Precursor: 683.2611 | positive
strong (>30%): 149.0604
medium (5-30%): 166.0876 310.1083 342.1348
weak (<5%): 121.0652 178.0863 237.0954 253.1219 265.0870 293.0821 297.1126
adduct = [2M+H]+
formula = C19H19NO5
fragments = 310.1083 C18H16NO4+; 166.0876 C9H12NO2+; 149.0604 C9H9O2+
smiles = COC(=O)c1ccc(CNC(=O)Cc2ccc3c(c2)OCCO3)cc1
instrument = Bruker timsTOF Pro 2
collision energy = 60 eV
ccs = 254.8
